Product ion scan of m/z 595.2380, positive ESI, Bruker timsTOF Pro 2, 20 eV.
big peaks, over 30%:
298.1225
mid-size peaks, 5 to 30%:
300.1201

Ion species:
[2M+H]+
Which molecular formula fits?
C13H19N3O3S
